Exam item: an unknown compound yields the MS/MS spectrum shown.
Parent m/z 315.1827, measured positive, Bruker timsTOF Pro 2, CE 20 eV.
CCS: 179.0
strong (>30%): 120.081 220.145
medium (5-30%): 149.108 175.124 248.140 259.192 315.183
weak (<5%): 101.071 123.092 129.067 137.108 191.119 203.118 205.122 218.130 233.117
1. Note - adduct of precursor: [M+H]+
2. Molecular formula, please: C17H22N4O2
3. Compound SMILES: Cc1ccnc(C(C)N2CC(OCc3nc(C4CC4)no3)C2)c1
